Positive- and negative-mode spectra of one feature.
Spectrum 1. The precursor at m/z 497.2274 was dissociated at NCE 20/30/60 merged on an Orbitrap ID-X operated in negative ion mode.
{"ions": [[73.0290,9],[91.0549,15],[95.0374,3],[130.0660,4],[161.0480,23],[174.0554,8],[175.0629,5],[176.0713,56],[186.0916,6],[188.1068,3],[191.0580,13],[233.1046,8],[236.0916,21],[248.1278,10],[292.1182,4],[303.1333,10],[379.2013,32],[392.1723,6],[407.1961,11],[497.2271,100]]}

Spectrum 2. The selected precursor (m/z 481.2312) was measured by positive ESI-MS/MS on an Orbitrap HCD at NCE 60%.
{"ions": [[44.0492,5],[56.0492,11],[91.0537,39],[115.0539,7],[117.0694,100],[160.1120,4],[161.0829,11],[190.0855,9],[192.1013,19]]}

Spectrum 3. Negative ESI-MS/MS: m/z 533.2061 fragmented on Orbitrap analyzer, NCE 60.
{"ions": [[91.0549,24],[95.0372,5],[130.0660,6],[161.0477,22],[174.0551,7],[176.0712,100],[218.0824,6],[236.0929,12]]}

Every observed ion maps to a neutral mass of 498.2347 from 497.2274 as [M-H]-; 498.2345 from 481.2312 as [M+H-H2O]+; 498.2367 from 533.2061 as [M+Cl]-.
1. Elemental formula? C27H34N2O7
2. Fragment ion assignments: from the [M+H-H2O]+ precursor, 192.1013 C11H14NO2+; 161.0829 C10H11NO+; 117.0694 C9H9+; 91.0537 C7H7+; 56.0492 C3H6N+
3. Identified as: Moexipril
4. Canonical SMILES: CCOC(=O)C(CCc1ccccc1)NC(C)C(=O)N1Cc2cc(OC)c(OC)cc2CC1C(=O)O
